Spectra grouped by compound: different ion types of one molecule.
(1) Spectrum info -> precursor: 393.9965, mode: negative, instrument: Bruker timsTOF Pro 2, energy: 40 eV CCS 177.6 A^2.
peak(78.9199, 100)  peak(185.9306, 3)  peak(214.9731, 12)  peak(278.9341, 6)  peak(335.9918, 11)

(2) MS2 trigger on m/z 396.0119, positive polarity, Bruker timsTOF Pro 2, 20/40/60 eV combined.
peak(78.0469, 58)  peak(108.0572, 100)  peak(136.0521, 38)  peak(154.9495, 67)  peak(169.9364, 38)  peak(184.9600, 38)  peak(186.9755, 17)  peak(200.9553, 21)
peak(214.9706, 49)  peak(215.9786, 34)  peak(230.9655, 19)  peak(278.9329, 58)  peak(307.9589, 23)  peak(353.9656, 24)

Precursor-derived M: 395.0038 from 393.9965 as [M-H]-; 395.0046 from 396.0119 as [M+H]+.
1. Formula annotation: C13H18BrNO6S
2. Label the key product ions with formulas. from the [M+H]+ precursor, 278.9329 C8H8BrO4S+, 214.9706 C8H8BrO2+, 154.9495 C6H4Br+, 136.0521 C8H8O2+, 108.0572 C7H8O+
3. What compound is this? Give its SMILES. COc1cc(S(=O)(=O)N(CC(=O)O)C(C)C)c(OC)cc1Br
